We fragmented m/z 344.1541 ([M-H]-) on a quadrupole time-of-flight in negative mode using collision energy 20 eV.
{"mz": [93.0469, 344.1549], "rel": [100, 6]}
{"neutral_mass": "345.1623", "formula": "C17H23N5OS", "fragments": "93.0469 C5H5N2-", "smiles": "Cc1nc(CN2CCC(CNC(=O)Nc3cccnc3)CC2)cs1"}
